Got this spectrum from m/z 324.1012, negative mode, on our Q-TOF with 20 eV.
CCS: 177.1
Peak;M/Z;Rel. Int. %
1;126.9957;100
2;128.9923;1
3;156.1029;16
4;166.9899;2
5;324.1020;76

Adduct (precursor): [M-H]-. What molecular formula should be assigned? C16H20ClNO4. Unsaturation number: 7. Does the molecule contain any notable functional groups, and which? carboxylic acid, amide, benzene ring, piperidine, aryl chloride. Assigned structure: O=C(O)CCC1CCCN(C(=O)COc2ccccc2Cl)C1. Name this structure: 3-{1-[2-(2-chlorophenoxy)acetyl]piperidin-3-yl}propanoic acid.
